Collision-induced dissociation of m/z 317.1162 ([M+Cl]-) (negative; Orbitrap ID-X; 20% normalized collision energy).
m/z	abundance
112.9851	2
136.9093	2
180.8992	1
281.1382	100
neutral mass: 282.1467
formula: C15H22O5
precursor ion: C15H22ClO5-
fragments: 281.1382 C15H21O5-
groups: ester, phenol, benzene ring, long alkyl chain
smiles: CCCCCCCCOC(=O)c1cc(O)c(O)c(O)c1
name: Octyl gallate
